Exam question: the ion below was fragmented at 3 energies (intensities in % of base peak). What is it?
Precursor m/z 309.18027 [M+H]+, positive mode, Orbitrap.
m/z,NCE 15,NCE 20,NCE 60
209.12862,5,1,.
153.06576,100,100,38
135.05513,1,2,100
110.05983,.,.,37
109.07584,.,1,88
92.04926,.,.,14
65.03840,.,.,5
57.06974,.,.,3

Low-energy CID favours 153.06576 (C7H9N2O2+), whereas high-energy CID favours 135.05513 (C7H7N2O+).
Suggest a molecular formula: C16H24N2O4
Q: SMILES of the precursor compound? Cc1cccc(N(C(=O)OC(C)(C)C)C(=O)OC(C)(C)C)n1
